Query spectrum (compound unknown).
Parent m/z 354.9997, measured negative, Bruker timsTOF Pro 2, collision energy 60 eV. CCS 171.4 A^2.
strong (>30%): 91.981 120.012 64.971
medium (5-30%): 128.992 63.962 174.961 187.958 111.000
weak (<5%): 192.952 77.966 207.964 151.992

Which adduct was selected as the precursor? [M-H]-
Computed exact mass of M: 356.0068
Precursor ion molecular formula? C11H13ClFN2O4S2-
For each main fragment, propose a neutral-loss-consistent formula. 128.992 C6H3ClF-; 120.012 C3H6NO2S-; 91.981 CH2NO2S-; 64.971 HO2S-; 63.962 O2S-
Identify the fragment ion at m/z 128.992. C6H3ClF-
If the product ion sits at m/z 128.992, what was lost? C5H10N2O4S2
What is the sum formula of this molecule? C11H14ClFN2O4S2
IHD? 5
Substructures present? sulfonamide, benzene ring, aryl fluoride, aryl chloride
Structure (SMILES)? O=S(=O)(NCCN1CCCS1(=O)=O)c1cccc(Cl)c1F
